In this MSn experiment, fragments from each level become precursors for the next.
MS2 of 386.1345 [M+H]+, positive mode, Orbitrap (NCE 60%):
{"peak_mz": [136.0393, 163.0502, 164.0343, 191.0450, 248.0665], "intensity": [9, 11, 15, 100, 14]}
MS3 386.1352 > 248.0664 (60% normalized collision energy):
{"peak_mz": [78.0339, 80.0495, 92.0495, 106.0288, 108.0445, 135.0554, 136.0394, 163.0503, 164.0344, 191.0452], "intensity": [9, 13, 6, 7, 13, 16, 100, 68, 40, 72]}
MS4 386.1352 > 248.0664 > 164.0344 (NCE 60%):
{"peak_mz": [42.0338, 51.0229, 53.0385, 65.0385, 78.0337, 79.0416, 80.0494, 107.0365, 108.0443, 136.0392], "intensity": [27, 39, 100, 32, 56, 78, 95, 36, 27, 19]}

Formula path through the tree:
C19H20N3O6+ -(C8H10O2)-> C11H10N3O4+
Question: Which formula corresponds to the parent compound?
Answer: C19H19N3O6
Question: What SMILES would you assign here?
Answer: COc1cccc(C2C3=C(COC3=O)Nc3c2c(=O)n(C)c(=O)n3C)c1OC
